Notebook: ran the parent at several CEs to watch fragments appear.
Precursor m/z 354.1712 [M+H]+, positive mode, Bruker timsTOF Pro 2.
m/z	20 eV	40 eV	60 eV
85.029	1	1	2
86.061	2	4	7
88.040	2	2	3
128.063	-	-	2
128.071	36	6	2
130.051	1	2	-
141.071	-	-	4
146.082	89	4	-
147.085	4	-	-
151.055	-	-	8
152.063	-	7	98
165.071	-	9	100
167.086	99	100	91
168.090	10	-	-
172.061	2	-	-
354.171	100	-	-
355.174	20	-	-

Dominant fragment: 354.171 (C21H24NO4+) at low energy, 165.071 (C13H9+) at high energy.
Q: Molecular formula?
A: C21H23NO4
Q: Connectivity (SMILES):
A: O=C(O)CC1CN(C(=O)CC(c2ccccc2)c2ccccc2)CCO1
